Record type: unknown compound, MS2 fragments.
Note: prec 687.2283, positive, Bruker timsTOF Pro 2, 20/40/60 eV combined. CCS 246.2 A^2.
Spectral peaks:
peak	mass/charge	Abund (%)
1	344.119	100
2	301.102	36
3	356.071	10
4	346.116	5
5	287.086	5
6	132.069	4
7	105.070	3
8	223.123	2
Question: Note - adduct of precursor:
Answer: [2M+H]+
Question: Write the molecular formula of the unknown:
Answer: C16H17N5O2S
Question: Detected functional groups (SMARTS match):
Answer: aniline nitrogen; sulfonamide; benzene ring
Question: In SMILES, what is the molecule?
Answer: c1ccc(NS(=O)(=O)c2cc(C)ccc2C)cc1-c1nnnn1C
